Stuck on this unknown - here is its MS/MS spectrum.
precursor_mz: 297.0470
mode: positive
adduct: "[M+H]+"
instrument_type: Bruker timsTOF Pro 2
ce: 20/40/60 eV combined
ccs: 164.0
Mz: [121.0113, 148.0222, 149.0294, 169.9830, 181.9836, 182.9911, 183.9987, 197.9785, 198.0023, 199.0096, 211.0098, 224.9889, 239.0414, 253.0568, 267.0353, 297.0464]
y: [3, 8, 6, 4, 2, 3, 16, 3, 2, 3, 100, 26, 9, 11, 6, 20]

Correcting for [M+H]+, the parent compound comes out at 297.0470 - 1.0073 = 296.0397 Da.
The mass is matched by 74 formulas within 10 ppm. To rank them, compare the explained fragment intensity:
C12H13N2O3PS +4.3 ppm, 100%
C7H8F3N6O2P -0.4 ppm, 99%
C13H13ClN2O2S +3.7 ppm, 97%
Spectrum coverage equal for C13H13ClN2O2S and C12H13N2O3PS. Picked C13H13ClN2O2S, +3.7 ppm, RDBE 8.
Working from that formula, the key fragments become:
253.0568 C12H14ClN2S+, loss of CO2
239.0414 C11H12ClN2S+, loss of C2H2O2
224.9889 C9H6ClN2OS+, loss of C4H8O
211.0098 C9H8ClN2S+, loss of C4H6O2
183.9987 C8H7ClNS+, loss of C5H7NO2
The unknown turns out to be N-(7-chloro-4-methyl-1,3-benzothiazol-2-yl)-3-methyloxetane-3-carboxamide; its formula is C13H13ClN2O2S and its SMILES is Cc1ccc(Cl)c2sc(NC(=O)C3(C)COC3)nc12.
